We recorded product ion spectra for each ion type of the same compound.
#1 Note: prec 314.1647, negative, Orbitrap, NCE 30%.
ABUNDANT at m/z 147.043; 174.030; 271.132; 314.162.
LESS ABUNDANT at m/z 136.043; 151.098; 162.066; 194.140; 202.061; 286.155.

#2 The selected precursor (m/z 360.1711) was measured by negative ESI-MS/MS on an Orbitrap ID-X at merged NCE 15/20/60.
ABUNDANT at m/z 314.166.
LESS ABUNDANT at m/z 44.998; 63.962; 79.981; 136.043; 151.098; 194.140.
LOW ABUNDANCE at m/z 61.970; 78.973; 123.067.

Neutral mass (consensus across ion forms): 315.1720 from 314.1647 as [M-H]-; 315.1729 from 360.1711 as [M+HCOO]-
{"formula": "C13H25N5O2S", "fragments": "from the [M+HCOO]- precursor, 314.166 C13H24N5O2S-, 151.098 C7H11N4-, 136.043 C4H10NO2S-, 79.981 H2NO2S-, 63.962 O2S-", "smiles": "CCCCS(=O)(=O)NCCNc1cc(NCC)nc(C)n1"}
